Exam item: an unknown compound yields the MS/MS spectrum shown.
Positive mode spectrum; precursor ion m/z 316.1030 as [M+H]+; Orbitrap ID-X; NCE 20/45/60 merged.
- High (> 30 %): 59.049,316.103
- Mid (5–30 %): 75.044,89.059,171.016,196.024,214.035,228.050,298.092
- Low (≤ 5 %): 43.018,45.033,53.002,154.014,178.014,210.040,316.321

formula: C13H17NO8
class: Pyridines and derivatives / Pyridinecarboxylic acids and derivatives
smiles: COC(=O)c1c(OC)c(=O)c(C(=O)O)cn1CC(OC)OC
